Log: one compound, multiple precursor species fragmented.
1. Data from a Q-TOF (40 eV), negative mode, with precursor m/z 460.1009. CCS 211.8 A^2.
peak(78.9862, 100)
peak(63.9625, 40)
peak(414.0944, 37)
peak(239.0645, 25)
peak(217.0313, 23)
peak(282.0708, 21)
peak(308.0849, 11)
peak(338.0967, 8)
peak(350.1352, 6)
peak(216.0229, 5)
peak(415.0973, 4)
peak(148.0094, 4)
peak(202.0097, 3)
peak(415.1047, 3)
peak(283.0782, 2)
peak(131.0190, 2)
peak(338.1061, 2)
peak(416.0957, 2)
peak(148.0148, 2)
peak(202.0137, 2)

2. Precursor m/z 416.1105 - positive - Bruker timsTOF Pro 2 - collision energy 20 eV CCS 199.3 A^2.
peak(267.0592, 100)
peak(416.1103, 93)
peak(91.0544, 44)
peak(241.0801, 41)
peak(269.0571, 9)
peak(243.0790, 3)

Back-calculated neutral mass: 415.1027 from 460.1009 as [M+HCOO]-, 415.1032 from 416.1105 as [M+H]+.
Question: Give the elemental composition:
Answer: C20H21N3O3S2
Question: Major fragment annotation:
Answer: from the [M+HCOO]- precursor, 414.0944 C20H20N3O3S2-, 282.0708 C15H12N3OS-, 239.0645 C14H11N2S-, 78.9862 CH3O2S-, 63.9625 O2S-
Question: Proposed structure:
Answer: CC1(NC(=O)c2cn(Cc3ccccc3)nc2-c2cccs2)CCS(=O)(=O)C1
